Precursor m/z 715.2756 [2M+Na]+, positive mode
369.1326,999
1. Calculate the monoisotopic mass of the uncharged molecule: 346.1430
2. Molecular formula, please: C20H18N4O2
3. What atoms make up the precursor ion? C40H36N8NaO4+
4. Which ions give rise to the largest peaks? 369.1326 C20H18N4NaO2+
5. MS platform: Bruker timsTOF Pro 2
6. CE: 40 eV
7. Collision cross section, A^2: 296.4
